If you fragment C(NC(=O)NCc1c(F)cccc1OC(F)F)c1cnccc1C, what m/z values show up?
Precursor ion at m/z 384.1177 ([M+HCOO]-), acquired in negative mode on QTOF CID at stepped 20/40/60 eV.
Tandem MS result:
111.024   22, 124.033   7, 140.051   100 "C7H7FNO-", 182.042   2 "C9H6F2NO-", 213.048   4 "C9H7F2N2O2-", 268.111   2, 275.099   10, 288.115   43 "C15H15FN3O2-", 318.105   20 "C16H14F2N3O2-"
Ion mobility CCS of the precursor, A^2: 182.4
